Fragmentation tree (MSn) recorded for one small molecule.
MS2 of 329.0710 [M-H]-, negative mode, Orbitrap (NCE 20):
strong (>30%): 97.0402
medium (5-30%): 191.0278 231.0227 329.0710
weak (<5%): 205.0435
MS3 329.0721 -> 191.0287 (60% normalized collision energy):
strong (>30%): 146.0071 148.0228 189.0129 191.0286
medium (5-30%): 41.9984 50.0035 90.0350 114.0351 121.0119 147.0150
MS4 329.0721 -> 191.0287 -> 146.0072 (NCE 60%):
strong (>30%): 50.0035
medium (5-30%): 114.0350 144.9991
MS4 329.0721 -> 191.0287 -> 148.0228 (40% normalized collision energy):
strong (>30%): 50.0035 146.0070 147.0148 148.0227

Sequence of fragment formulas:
C15H13N4O3S- -(C6H6N2O2)-> C9H7N2OS- -(CH3NO)-> C8H4NS-
C15H13N4O3S- -(C6H6N2O2)-> C9H7N2OS- -(CHNO)-> C8H6NS-
Formula	C15H14N4O3S
Smiles	s1c2c(c3c(=O)n(CC(=O)Nc4cc(C)on4)cnc13)CCC2
